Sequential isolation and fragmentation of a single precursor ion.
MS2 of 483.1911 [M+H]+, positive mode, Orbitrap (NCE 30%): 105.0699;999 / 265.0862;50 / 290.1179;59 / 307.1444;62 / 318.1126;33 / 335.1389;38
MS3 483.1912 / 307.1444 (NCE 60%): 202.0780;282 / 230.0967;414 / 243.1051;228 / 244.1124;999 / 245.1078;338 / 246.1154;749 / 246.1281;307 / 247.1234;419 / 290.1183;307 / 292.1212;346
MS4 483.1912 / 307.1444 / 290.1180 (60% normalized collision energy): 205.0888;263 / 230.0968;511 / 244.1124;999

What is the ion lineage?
C29H27N2O5+, minus C10H8O3 gives C19H19N2O2+, minus H3N gives C19H16NO2+
Which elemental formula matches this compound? C29H26N2O5. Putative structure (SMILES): Cc1noc(-c2ccc(-c3ccc(C4(C(=O)O)CC4)cc3)cc2)c1NC(=O)OC(C)c1ccccc1.
